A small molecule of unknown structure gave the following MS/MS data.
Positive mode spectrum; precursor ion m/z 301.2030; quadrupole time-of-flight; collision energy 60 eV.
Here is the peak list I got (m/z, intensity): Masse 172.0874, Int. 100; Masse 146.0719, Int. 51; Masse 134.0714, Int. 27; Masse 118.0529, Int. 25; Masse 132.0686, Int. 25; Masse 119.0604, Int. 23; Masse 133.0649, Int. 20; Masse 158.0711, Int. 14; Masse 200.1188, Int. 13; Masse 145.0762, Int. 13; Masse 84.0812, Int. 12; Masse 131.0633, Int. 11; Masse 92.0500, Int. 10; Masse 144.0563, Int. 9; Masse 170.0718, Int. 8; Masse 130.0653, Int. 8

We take [M+H]+, so the intact neutral weighs 301.2030 - 1.0073 = 300.1957 Da.
Candidates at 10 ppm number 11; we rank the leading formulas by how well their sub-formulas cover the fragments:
C17H24N4O +2.4 ppm, 97%
C10H21FN10 +7.5 ppm, 37%
C14H25FN4O2 -1.4 ppm, 6%
C15H29N2O2P -3.1 ppm, 6%
C14H28N4OS -8.9 ppm, 6%
The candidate C17H24N4O wins on explained fragment intensity; error +2.4 ppm, RDBE 8.
Fragment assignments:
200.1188 C12H14N3+, loss of C5H11NO
172.0874 C10H10N3+, loss of C7H15NO
158.0711 C9H8N3+, loss of C8H17NO
146.0719 C8H8N3+, loss of C9H17NO
145.0762 C9H9N2+, loss of C8H16N2O
134.0714 C7H8N3+, loss of C10H17NO
119.0604 C7H7N2+, loss of C10H18N2O
118.0529 C7H6N2+, loss of C10H19N2O
84.0812 C5H10N+, loss of C12H15N3O; tetrahydropyridinium (piperidine type)
Structure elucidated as CC(C)(C)C(=O)NC1CCCN(c2nc3ccccc3[nH]2)C1; its formula is C17H24N4O.
